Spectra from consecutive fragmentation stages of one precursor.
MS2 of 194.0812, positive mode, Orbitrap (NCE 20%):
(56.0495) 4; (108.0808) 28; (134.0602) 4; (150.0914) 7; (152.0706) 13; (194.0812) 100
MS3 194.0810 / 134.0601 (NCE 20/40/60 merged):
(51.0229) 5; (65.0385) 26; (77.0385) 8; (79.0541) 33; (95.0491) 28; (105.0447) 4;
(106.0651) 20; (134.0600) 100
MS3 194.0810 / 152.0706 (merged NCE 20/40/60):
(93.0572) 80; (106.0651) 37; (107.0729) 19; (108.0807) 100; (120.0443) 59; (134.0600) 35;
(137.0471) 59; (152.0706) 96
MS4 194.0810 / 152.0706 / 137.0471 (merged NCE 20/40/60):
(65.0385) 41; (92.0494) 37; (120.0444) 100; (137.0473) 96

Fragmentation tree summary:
C10H12NO3+, minus C2H4O2 gives C8H8NO+
C10H12NO3+, minus C2H2O gives C8H10NO2+, minus CH3 gives C7H7NO2+
Q: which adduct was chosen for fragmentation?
[M+H]+
Formula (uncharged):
C10H11NO3
SMILES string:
CC(=O)N(C)c1ccc(C(=O)O)cc1
